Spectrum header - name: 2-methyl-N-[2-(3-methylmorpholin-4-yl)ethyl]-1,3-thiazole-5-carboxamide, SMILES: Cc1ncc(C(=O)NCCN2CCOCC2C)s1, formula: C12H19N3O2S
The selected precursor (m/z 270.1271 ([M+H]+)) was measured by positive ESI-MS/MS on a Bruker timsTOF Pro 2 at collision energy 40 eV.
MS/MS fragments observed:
- {98.0061, 0.57} <C4H4NS+>
- {126.0012, 1.00} <C5H4NOS+>
- {128.1071, 0.02} <C7H14NO+>
- {169.0436, 0.78} <C7H9N2OS+>
- {171.0401, 0.05}
Collision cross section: 161.3
